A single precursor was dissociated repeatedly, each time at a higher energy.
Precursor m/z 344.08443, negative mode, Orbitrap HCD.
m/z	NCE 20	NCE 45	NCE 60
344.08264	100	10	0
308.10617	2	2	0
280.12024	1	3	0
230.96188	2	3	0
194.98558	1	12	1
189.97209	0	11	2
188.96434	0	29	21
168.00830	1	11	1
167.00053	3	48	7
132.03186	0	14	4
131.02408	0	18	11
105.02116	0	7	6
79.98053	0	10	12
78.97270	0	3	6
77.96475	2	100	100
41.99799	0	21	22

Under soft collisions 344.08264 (C14H19ClN3O3S-) leads; under hard collisions 77.96475 (NO2S-) leads.
{"adduct": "[M-H]-", "fragments": "189.97209 C6H5ClNO2S-, 167.00053 C7H4ClN2O-, 132.03186 C7H4N2O-, 131.02408 C7H3N2O-, 79.98053 H2NO2S-, 77.96475 NO2S-, 41.99799 CNO-", "formula": "C14H20ClN3O3S", "name": "clopamide", "smiles": "CC1CCCC(C)N1NC(=O)c1ccc(Cl)c(S(N)(=O)=O)c1"}
